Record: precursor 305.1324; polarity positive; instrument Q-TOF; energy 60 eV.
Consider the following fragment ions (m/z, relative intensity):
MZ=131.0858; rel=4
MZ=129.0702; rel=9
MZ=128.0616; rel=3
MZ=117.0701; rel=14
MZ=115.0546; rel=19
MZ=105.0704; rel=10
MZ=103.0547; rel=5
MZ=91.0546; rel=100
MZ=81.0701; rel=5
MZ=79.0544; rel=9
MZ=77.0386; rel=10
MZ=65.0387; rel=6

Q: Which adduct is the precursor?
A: [M+H]+
Q: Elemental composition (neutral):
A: C16H20N2O2S
Q: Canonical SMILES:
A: c1cc(C)nn1S(=O)(=O)c1ccc(C2CCCCC2)cc1
